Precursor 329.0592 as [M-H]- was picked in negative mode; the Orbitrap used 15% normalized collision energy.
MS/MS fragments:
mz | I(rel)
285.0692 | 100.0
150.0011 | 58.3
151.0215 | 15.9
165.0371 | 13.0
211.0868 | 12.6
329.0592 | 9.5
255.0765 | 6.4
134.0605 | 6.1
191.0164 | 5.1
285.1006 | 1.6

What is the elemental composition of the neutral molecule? C16H14N2O4S. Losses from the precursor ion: CO2 (carbon dioxide) to 285.0692. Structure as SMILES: CC(=O)c1ccc(NC(=O)CSc2ncccc2C(=O)O)cc1.
